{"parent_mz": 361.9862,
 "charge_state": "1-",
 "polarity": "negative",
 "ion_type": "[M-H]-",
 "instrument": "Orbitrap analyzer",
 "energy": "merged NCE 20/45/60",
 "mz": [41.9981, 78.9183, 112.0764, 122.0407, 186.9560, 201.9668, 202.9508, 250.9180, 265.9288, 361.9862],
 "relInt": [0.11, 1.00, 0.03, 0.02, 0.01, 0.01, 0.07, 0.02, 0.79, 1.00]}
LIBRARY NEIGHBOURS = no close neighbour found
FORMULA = C13H15BrFNO3S
PRECURSOR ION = C13H14BrFNO3S-
FRAGMENTS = 265.9288 C7H6BrFNO2S-; 112.0764 C6H10NO-; 78.9183 Br-; 41.9981 CNO-
DIAGNOSTIC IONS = 78.9183 = bromide; 41.9981 = cyanate
RDBE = 6
SMILES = Cc1cc(S(=O)(=O)NC(=O)C2CC2(C)C)cc(Br)c1F
